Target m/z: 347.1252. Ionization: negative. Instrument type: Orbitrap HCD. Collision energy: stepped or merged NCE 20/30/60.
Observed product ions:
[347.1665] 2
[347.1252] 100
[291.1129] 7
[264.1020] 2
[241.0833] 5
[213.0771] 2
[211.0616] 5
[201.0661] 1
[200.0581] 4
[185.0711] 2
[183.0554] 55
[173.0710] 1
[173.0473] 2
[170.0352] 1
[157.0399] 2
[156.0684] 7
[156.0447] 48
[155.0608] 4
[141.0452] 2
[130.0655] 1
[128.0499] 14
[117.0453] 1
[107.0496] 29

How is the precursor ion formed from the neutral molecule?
[M-H]-
So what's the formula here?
C18H16N6O2
Q: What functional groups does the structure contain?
ester, benzene ring, pyridine
Translate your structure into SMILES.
CC1=C(C(=O)OCc2ccccc2)C(c2ccccn2)n2nnnc2N1
